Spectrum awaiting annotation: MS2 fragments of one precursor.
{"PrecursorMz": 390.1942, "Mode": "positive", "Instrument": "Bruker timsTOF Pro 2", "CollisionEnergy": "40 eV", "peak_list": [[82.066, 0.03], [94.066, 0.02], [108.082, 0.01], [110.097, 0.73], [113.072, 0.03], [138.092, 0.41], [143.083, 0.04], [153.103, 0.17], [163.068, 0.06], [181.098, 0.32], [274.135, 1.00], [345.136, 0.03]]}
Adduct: [M+H]+. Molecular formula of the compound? C19H24FN5O3. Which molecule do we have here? 3-ethyl-1-(2-{3-[3-(4-fluorophenyl)-1,2,4-oxadiazol-5-yl]piperidin-1-yl}propanoyl)urea. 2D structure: CCNC(=O)NC(=O)C(C)N1CCCC(c2nc(-c3ccc(F)cc3)no2)C1.
